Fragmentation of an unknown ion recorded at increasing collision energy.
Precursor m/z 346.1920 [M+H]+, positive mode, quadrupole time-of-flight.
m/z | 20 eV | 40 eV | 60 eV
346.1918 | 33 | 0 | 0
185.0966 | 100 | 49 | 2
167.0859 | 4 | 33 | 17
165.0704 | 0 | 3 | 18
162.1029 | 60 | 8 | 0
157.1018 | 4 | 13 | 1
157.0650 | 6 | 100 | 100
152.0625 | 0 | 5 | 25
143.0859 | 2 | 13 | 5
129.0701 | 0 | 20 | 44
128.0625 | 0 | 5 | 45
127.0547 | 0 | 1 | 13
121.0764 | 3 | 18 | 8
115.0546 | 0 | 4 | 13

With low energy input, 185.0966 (C13H13O+) is the prominent product ion; with high energy input, 157.0650 (C11H9O+) is.
1. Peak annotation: 185.0966 C13H13O+; 167.0859 C13H11+; 165.0704 C13H9+; 162.1029 C9H12N3+; 157.1018 C12H13+; 157.0650 C11H9O+; 152.0625 C12H8+; 143.0859 C11H11+
2. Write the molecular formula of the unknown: C22H23N3O
3. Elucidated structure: N#CCCN(Cc1ccccn1)C(=O)C1CC12CCCc1ccccc12
4. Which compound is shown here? N-(2-cyanoethyl)-N-[(pyridin-2-yl)methyl]-3',4'-dihydro-2'H-spiro[cyclopropane-1,1'-naphthalene]-3-carboxamide
